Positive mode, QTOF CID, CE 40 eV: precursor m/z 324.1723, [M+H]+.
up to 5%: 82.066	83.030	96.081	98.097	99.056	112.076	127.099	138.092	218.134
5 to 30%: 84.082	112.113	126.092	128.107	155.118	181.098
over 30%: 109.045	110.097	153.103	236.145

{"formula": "C16H22FN3O3", "smiles": "CC(C(=O)NC(N)=O)N1CCCC(OCc2ccccc2F)C1", "name": "{2-[(3S)-3-[(2-fluorophenyl)methoxy]piperidin-1-yl]propanoyl}urea"}
